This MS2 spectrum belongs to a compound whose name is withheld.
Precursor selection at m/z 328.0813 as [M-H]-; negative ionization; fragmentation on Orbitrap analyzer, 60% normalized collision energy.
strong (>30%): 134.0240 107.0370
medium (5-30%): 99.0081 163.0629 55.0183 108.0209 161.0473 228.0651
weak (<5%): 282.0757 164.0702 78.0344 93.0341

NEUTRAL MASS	329.0899
PRECURSOR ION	C17H14NO6-
FRAGMENTS	163.0629 C9H9NO2-, 134.0240 C7H4NO2-, 107.0370 C6H5NO-, 99.0081 C4H3O3-, 55.0183 C3H3O-
FORMULA	C17H15NO6
RDBE	11
GROUPS	carboxylic acid, amide, benzene ring
SMILES	O=C(O)CCC(=O)Nc1ccc(Oc2ccc3c(c2)OCO3)cc1
